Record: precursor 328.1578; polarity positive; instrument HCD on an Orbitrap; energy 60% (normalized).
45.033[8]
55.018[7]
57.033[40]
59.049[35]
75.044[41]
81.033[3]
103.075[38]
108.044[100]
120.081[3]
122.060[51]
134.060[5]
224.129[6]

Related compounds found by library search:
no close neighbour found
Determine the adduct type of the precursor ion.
[M]+
Identify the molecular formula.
C16H26NO4S+
Formula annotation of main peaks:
122.060 C7H8NO+, 108.044 C6H6NO+, 103.075 C5H11O2+, 75.044 C3H7O2+, 57.033 C3H5O+
Structure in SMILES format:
CCOCC(O)COc1ccc(NC(=O)CC[S+](C)C)cc1
Which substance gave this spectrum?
Suplatast
